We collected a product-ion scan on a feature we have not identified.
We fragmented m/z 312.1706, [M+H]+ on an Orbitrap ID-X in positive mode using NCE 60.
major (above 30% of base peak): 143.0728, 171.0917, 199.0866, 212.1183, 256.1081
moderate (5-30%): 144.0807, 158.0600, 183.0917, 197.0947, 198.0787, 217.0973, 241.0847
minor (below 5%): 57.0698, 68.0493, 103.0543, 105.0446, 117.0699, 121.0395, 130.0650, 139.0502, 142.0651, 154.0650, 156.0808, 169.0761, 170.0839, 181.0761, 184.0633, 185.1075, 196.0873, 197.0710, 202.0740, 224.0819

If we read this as [M+H]+, the neutral should be 312.1706 - 1.0073 = 311.1633 Da.
13 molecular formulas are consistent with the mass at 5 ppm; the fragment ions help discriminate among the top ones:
C18H21N3O2 -0.2 ppm, 100%
C9H23FN7O2P -0.5 ppm, 89%
C8H19F2N9O2 +1.1 ppm, 89%
In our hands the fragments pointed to C18H21N3O2: -0.2 ppm, RDBE 10.
Product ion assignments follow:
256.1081 C14H14N3O2+, loss of butene (C4H8)
241.0847 C13H11N3O2+, loss of C5H11
217.0973 C12H13N2O2+, loss of C6H9N
212.1183 C13H14N3+, loss of C5H8O2
202.0740 C11H10N2O2+, loss of C7H12N
197.0947 C12H11N3+, loss of C6H11O2
Fragment-to-structure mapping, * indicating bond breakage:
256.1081 *n1cc2c(c1-c1ccccc1)c(=O)n(C)c(=O)n2C
The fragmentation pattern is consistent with Cn1c(=O)c2c(-c3ccccc3)n(C(C)(C)C)cc2n(C)c1=O, formula C18H21N3O2.
